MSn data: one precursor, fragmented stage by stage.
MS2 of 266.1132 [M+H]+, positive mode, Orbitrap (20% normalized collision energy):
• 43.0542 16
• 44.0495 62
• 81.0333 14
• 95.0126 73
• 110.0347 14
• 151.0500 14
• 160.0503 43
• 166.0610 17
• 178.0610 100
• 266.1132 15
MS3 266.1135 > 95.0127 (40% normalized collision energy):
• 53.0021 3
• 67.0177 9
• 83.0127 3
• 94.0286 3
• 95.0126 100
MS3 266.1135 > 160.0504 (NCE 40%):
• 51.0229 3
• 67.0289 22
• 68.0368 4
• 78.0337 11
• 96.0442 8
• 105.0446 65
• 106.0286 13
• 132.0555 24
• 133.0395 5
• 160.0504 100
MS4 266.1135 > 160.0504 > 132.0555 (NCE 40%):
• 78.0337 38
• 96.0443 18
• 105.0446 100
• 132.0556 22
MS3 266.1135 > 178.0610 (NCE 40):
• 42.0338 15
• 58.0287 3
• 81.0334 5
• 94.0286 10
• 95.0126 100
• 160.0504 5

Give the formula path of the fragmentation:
C12H16N3O4+ -(C7H13N3O2)-> C5H3O2+
C12H16N3O4+ -(C4H10O3)-> C8H6N3O+ -(CO)-> C7H6N3+
C12H16N3O4+ -(C4H8O2)-> C8H8N3O2+
1. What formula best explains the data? C12H15N3O4
2. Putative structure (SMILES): CCCOCC(=O)NCc1noc(-c2ccco2)n1
